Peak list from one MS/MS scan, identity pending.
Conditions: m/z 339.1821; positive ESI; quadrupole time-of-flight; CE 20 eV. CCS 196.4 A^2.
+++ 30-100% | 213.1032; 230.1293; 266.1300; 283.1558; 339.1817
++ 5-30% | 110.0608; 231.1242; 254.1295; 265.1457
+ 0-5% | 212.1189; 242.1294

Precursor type [M+H]+; M(neutral) = 339.1821 - 1.0073 = 338.1748 Da.
With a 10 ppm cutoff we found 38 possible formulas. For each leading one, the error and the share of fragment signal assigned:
C19H22N4O2 +1.6 ppm, 100%
C9H20F2N10O2 +2.8 ppm, 100%
C17H27N2O3P -3.3 ppm, 100%
Coverage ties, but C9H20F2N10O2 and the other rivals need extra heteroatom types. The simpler C19H22N4O2 is right (+1.6 ppm; RDBE 11).
Which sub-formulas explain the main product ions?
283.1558 C16H19N4O+, loss of C3H4O
265.1457 C16H17N4+, loss of C3H6O2
231.1242 C12H15N4O+, loss of C7H8O
230.1293 C13H16N3O+, loss of C6H7NO
213.1032 C13H13N2O+, loss of C6H10N2O
110.0608 C6H8NO+, loss of C13H15N3O
Final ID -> CCc1ncc(CNC(=O)c2cc(C(C)C)n(-c3ccccc3)n2)o1 | C19H22N4O2
